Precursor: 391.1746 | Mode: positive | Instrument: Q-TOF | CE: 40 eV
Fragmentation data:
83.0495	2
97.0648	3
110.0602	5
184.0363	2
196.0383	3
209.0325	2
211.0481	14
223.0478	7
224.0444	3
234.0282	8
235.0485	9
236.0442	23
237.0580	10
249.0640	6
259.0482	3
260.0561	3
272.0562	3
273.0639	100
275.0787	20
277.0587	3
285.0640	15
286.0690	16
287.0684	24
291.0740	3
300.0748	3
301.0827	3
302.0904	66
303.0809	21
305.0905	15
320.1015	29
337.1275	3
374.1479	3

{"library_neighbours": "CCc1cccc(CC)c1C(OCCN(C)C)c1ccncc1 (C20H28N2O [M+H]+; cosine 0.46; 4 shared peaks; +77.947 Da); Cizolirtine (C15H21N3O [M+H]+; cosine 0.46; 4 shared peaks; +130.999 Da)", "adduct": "[M+H]+", "neutral_mass": "390.1667", "candidate_formulas": "C17H22F4N4O2 (-1.4 ppm), C20H21F3N4O (+1.5 ppm), C16H26N2O9 (+9.0 ppm); 110 CHNOPSFCl formulas within 10 ppm", "formula": "C20H21F3N4O", "precursor_ion": "C20H22F3N4O+", "smiles": "N#Cc1cnc2c(F)c(F)c(F)cc2c1N1CCC(CO)(NCC2CC2)CC1"}
